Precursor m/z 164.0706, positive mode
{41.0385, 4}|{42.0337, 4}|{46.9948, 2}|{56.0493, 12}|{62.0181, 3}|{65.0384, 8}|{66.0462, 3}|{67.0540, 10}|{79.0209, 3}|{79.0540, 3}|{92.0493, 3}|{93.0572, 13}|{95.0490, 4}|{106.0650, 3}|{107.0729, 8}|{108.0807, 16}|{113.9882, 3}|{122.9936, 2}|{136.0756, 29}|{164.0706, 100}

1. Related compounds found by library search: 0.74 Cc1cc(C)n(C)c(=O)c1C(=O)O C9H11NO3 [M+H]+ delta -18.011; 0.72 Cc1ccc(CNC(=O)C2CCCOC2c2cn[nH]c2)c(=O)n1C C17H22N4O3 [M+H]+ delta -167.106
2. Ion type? [M+H-H2O]+
3. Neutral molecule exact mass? 181.0739
4. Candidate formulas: C9H11NO3 (0.0 ppm), C7H13F2NS (+1.2 ppm), C4H12ClN5O (+4.7 ppm)
5. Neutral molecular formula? C9H11NO3
6. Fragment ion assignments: 136.0756 C8H10NO+, 108.0807 C7H10N+, 107.0729 C7H9N+, 106.0650 C7H8N+, 93.0572 C6H7N+, 67.0540 C5H7+, 41.0385 C3H5+
7. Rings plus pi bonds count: 5
8. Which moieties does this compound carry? carboxylic acid
9. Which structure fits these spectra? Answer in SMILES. c12c(C(=O)O)noc1CCC(C)C2
10. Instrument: Orbitrap ID-X, MSn scans merged into one pseudo-MS2
11. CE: NCE 20/40/45/60 merged
